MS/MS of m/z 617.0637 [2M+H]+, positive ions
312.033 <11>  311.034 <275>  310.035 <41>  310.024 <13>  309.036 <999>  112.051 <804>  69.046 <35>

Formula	C10H8ClF3N4O2
Precursor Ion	C20H17Cl2F6N8O4+
Smiles	Cn1nc(Cn2cc(C(F)(F)F)cc(Cl)c2=O)[nH]c1=O
Instrument	Bruker timsTOF Pro 2
Collision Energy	stepped 20/40/60 eV
Ccs	218.2
